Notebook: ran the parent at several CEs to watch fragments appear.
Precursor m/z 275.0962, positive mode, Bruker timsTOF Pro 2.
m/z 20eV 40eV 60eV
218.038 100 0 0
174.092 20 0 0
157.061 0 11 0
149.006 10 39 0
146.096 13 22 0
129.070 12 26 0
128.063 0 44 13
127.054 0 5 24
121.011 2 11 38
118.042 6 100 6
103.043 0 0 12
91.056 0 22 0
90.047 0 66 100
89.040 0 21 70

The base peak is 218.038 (C10H8N3OS+) when the collision energy is low and 90.047 (C7H6+) when it is high.
Question: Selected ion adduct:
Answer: [M+H]+
Question: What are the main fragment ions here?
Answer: 218.038 C10H8N3OS+, 174.092 C11H12NO+, 149.006 C8H5OS+, 146.096 C10H12N+, 121.011 C7H5S+, 90.047 C7H6+, 89.040 C7H5+
Question: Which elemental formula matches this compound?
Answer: C13H14N4OS
Question: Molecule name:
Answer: N-cyclopropyl-4-[(4H-1,2,4-triazol-3-ylsulfanyl)methyl]benzamide
Question: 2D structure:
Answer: O=C(NC1CC1)c1ccc(CSc2nnc[nH]2)cc1
